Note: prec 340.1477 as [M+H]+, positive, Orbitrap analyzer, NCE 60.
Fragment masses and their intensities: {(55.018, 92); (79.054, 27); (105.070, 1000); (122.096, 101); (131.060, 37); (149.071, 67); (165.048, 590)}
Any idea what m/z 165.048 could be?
C8H9N2S+
Determine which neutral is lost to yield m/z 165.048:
C11H13NO
Provide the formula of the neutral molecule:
C19H21N3OS
Structure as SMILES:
C(CNC(=O)CCSc1nc(C)cc(C)c1C#N)c1ccccc1
